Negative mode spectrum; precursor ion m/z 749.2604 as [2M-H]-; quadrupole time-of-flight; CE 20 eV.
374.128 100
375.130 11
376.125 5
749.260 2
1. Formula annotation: C19H22ClN3O3
